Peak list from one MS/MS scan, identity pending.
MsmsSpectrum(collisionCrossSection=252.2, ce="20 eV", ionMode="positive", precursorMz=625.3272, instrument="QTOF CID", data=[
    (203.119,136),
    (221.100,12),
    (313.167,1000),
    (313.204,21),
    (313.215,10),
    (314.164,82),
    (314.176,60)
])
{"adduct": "[2M+H]+", "fragments": "313.167 C17H21N4O2+, 203.119 C12H15N2O+", "formula": "C17H20N4O2", "rdbe": "10", "smiles": "Cc1ccccc1C1C(=O)NCCN1Cc1noc(C2CC2)n1", "name": "4-[(5-cyclopropyl-1,2,4-oxadiazol-3-yl)methyl]-3-(2-methylphenyl)piperazin-2-one"}
